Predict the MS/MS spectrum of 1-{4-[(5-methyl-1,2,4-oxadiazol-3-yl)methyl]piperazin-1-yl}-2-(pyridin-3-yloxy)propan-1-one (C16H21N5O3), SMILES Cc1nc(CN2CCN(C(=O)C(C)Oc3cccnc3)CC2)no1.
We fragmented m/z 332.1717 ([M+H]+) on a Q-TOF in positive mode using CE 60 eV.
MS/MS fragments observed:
high, above 30% of base peak: 70.065	78.034	83.061	96.046	97.077	99.092
mid, 5-30%: 68.050	82.064	95.061	112.077	121.076	123.094
Collision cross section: 170.6
